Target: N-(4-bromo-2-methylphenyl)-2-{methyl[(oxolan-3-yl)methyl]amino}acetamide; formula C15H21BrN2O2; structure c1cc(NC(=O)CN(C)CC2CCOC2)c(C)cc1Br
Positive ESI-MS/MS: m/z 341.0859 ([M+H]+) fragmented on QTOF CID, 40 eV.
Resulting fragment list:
abundant (over 30%)	83.0492 [C5H7O+] 197.9912 [C8H9BrN+]
less abundant (5 to 30%)	84.0803 [C5H10N+] 128.1092 [C7H14NO+] 147.0681 [C9H9NO+] 269.0277 [C11H14BrN2O+]
low abundance (up to 5%)	58.0653 [C3H8N+] 85.0642 [C5H9O+] 95.0717 [C6H9N+] 110.0976 [C7H12N+]
CCS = 175.9
